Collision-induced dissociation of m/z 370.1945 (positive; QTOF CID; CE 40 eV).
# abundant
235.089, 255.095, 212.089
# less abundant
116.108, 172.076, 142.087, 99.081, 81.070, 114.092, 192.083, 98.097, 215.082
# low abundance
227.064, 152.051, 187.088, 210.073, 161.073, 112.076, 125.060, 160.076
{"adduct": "[M+H]+", "formula": "C18H25F2N3O3", "precursor_ion": "C18H26F2N3O3+", "fragments": "255.095 C12H13F2N2O2+, 212.089 C11H12F2NO+, 116.108 C6H14NO+", "smiles": "FC(F)Oc1ccccc1N1CCC(NC(=O)N2CCC(C)C2CO)C1"}
